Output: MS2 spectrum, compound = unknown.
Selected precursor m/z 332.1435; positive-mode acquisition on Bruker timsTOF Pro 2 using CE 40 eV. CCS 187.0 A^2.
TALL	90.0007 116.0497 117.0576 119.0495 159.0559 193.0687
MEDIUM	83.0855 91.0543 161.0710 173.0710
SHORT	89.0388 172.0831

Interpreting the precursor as [M+H]+ gives M = 332.1435 - 1.0073, i.e. 331.1362 Da.
There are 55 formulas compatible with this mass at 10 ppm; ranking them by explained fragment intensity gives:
C17H21N3O2S +2.3 ppm, 99%
C10H18FN9OS +7.0 ppm, 99%
C14H22FN3O3S -1.1 ppm, 85%
C12H22ClN7S +4.9 ppm, 84%
Parsimony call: C17H21N3O2S (+2.3 ppm, RDBE 9) beats C10H18FN9OS, which covers the fragments equally but needs more heteroatom kinds.
Breaking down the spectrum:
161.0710 C9H9N2O+, loss of C8H13NOS
159.0559 C9H7N2O+, loss of C8H15NOS
91.0543 C7H7+, loss of C10H15N3O2S
90.0007 C2H4NOS+, loss of C15H18N2O
89.0388 C7H5+, loss of C10H17N3O2S
83.0855 C6H11+, loss of C11H11N3O2S
Annotation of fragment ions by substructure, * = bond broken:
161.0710 *c1nnc(-c2ccccc2C)o1
159.0559 *c1nnc(-c2ccccc2C)o1
91.0543 *c1ccccc1C
90.0007 *NC(=O)CS*
The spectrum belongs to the C17H21N3O2S compound Cc1ccccc1-c1nnc(SCC(=O)NC2CCCCC2)o1.
